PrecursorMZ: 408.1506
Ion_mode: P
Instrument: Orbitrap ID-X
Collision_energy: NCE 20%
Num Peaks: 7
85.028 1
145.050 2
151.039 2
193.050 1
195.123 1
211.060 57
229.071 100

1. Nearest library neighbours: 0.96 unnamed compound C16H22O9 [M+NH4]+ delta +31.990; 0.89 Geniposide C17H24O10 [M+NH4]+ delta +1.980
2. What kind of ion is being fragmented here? [M+NH4]+
3. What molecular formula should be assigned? C16H22O11
4. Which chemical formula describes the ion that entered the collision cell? C16H26NO11+
5. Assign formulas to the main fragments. 229.071 C10H13O6+, 211.060 C10H11O5+
6. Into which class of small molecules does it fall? Organic oxygen compounds > Organooxygen compounds
7. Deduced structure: C1(O)C(CO)OC(OC2OC=C(C(=O)O)C3CC(=O)OC(C)C23)C(O)C1O
